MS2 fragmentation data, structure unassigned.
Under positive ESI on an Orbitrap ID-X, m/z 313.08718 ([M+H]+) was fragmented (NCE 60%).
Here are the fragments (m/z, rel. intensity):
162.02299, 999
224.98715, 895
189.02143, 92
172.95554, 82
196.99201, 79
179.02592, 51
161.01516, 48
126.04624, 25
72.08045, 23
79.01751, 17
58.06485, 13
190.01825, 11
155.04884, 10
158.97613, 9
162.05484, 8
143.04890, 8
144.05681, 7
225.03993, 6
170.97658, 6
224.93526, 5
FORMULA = C15H18Cl2N2O
NAME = N'-{[5-(3,5-dichlorophenyl)furan-2-yl]methyl}-N,N-dimethylethane-1,2-diamine
SMILES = CN(C)CCNCc1ccc(-c2cc(Cl)cc(Cl)c2)o1
